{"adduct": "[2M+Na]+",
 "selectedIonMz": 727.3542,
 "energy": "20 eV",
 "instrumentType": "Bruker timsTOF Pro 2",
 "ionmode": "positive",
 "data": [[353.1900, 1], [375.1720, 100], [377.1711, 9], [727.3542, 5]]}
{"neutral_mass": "352.1821", "formula": "C18H28N2O3S"}
